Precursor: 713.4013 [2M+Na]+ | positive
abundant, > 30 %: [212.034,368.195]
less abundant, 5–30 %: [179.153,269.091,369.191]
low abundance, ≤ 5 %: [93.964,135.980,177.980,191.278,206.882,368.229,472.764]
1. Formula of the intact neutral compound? C19H27N3O3
2. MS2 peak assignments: 368.195 C19H27N3NaO3+, 269.091 C15H13N2O3+, 212.034 C12H6NO3+, 179.153 C11H19N2+
3. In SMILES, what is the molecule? Cc1oc(-c2ccco2)nc1CC(=O)NC(C)CN1CCC(C)CC1
4. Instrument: Bruker timsTOF Pro 2
5. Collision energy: 60 eV
6. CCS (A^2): 268.9
